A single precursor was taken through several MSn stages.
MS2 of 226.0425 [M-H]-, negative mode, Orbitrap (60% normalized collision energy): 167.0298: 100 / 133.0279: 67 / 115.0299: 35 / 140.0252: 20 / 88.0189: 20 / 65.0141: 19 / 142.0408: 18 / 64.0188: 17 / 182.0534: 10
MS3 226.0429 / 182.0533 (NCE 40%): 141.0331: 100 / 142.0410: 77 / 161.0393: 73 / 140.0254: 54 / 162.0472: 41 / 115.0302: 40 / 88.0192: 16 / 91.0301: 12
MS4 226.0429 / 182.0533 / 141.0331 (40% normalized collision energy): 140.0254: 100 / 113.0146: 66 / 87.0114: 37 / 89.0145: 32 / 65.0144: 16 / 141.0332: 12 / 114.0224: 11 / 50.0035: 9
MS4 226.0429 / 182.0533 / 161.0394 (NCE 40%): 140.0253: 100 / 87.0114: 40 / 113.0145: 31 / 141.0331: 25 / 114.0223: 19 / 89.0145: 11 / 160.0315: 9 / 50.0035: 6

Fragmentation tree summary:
C9H6F2N3O2-, minus CO2 gives C8H6F2N3-, minus F2H3 gives C8H3N3-
C9H6F2N3O2-, minus CO2 gives C8H6F2N3-, minus FH2 gives C8H4FN3-
formula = C9H7F2N3O2
smiles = Cn1ncc2nc(C(F)F)c(C(=O)O)cc21
